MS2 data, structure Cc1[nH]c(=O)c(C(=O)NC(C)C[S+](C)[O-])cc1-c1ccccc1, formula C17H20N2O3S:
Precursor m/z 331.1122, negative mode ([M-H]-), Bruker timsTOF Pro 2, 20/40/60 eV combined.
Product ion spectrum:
{"peak_list": [[331.1118, 100, "C17H19N2O3S-"], [253.0980, 77, "C15H13N2O2-"], [184.0766, 38, "C12H10NO-"], [267.1138, 33, "C16H15N2O2-"], [316.0881, 27, "C16H16N2O3S-"], [227.0826, 7, "C13H11N2O2-"], [142.0656, 4, "C10H8N-"], [168.0453, 2, "C11H6NO-"], [226.0872, 2, "C14H12NO2-"]]}
CCS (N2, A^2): 186.3
